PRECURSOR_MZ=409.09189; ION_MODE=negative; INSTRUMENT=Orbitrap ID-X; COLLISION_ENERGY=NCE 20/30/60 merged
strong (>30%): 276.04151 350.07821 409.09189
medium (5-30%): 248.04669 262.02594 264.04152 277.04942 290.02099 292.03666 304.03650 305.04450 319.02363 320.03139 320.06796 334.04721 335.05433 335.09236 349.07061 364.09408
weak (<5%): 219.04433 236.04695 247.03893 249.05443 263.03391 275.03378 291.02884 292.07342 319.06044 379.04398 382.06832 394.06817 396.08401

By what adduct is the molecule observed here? [M-H]-. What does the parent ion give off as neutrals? CH3 (a methyl radical) to 394.06817; C3H6O2 (C3H6O2 (methyl acetate or propionic acid)) to 335.05433. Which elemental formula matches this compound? C22H18O8. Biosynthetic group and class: Shikimates and Phenylpropanoids > Lignans > Arylnaphthalene and aryltetralin lignans. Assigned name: Dehydropodophyllotoxin. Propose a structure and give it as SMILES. COc1cc(-c2c3c(c(O)c4cc5c(cc24)OCO5)COC3=O)cc(OC)c1OC. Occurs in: Hernandia ovigera, Hernandia guianensis and others.
